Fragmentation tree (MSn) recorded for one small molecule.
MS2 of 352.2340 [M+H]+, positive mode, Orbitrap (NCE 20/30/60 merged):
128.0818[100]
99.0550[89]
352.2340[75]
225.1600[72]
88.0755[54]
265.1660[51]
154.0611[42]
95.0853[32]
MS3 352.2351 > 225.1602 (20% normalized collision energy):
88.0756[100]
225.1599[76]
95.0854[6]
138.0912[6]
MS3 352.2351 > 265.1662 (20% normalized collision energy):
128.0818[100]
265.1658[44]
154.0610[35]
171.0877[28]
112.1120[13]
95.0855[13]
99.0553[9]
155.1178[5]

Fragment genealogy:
C17H30N5O3+ -(C5H9N3O)-> C12H21N2O2+
C17H30N5O3+ -(C4H9NO)-> C13H21N4O2+
{"formula": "C17H29N5O3", "smiles": "Cc1noc(CCNC(=O)NCC2(N3CCOCC3)CCCCC2)n1"}
